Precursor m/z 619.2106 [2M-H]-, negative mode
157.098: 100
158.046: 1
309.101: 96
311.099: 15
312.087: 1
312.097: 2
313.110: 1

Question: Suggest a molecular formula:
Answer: C15H19ClN2O3
Question: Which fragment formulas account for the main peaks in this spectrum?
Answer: 309.101 C15H18ClN2O3-, 157.098 C7H13N2O2-
Question: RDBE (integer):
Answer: 7
Question: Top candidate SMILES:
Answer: CC(C(=O)O)N1CCN(C(=O)Cc2ccccc2Cl)CC1
Question: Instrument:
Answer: Bruker timsTOF Pro 2
Question: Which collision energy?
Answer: 20/40/60 eV combined
Question: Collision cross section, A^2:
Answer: 239.4
